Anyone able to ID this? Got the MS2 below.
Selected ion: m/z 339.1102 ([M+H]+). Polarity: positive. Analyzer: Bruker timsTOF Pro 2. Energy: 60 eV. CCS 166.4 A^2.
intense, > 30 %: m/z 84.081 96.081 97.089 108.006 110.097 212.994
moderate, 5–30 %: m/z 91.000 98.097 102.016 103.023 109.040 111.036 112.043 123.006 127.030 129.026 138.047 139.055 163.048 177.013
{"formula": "C12H17F3N4O2S", "smiles": "Cn1ncc(C(F)(F)F)c1S(=O)(=O)N1CC(N2CCCC2)C1"}
